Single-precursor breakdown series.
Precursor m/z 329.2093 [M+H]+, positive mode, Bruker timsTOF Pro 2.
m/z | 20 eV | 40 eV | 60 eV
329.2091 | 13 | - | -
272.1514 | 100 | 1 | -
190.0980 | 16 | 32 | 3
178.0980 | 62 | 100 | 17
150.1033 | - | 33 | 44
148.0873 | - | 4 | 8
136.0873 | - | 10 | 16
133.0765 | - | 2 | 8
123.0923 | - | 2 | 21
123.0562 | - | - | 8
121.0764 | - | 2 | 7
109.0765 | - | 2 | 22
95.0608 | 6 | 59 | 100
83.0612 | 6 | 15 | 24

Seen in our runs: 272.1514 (C14H18N5O+) tops the low-energy scan, 95.0608 (C5H7N2+) tops the high-energy scan.
Fragments	272.1514 C14H18N5O+; 190.0980 C10H12N3O+; 178.0980 C9H12N3O+; 150.1033 C8H12N3+; 136.0873 C7H10N3+; 123.0923 C7H11N2+; 109.0765 C6H9N2+; 95.0608 C5H7N2+
Formula	C17H24N6O
Smiles	N1(C2CC2)C(=O)CCC(NCc2n[nH]cc2C)C1c1nccn1C
